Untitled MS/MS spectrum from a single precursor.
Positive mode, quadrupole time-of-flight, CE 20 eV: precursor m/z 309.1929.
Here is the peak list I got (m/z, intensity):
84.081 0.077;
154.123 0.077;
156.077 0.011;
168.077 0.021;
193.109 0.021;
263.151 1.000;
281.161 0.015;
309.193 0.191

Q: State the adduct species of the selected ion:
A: [M+H]+
Q: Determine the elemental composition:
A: C15H24N4O3
Q: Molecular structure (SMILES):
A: CCCC(=O)N1CCC(n2cnc(C(=O)OCC)c2N)CC1
